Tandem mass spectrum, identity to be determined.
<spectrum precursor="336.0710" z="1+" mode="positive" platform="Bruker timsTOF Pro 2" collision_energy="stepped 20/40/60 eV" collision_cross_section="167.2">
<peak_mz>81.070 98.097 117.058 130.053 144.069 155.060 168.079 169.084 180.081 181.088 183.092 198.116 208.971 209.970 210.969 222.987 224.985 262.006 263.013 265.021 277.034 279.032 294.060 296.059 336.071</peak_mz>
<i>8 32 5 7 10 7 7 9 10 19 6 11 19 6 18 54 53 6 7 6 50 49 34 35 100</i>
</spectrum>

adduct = [M+H]+
neutral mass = 335.0633
precursor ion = C15H19BrN3O+
formula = C15H18BrN3O
rdbe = 8
smiles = c1(C#N)cc(Br)ccc1N1CCCC(CNC(C)=O)C1
name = N-{[1-(4-bromo-2-cyanophenyl)piperidin-3-yl]methyl}acetamide
